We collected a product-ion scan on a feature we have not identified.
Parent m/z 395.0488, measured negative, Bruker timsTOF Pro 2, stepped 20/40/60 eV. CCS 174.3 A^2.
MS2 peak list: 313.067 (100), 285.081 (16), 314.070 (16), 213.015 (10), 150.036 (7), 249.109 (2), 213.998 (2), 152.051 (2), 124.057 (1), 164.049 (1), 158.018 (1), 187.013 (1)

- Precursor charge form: [M+HCOO]-
- Neutral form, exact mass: 350.0503
- Composition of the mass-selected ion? C14H17ClFN2O6S-
- Assign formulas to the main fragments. 313.067 C13H14FN2O4S-
- How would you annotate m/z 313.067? C13H14FN2O4S-
- So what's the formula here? C13H16ClFN2O4S
- Detected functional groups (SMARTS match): amide, sulfonamide, benzene ring, morpholine, aryl fluoride, aryl chloride
- SMILES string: Cc1cc(S(=O)(=O)N2CCOC(C)C2C(N)=O)c(Cl)cc1F
